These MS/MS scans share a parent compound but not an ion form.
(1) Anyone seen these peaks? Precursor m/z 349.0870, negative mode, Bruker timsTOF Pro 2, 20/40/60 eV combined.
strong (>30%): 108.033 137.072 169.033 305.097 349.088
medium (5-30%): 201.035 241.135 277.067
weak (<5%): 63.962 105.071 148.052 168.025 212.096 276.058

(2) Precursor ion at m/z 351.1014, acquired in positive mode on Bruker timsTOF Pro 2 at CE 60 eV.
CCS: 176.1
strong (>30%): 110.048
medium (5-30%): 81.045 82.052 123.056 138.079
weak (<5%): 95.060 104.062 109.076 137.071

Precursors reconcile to 350.0943 from 349.0870 as [M-H]-, 350.0941 from 351.1014 as [M+H]+.
Which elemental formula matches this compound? C16H18N2O5S
What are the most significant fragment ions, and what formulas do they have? from the [M+H]+ precursor, 138.079 C7H10N2O+, 123.056 C6H7N2O+, 110.048 C5H6N2O+, 82.052 C4H6N2+, 81.045 C4H5N2+
Putative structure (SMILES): CCn1cccc(NS(=O)(=O)c2cc(C)c(C)c(C(=O)O)c2)c1=O
Known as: 5-[(1-ethyl-2-oxo-1,2-dihydropyridin-3-yl)sulfamoyl]-2,3-dimethylbenzoic acid
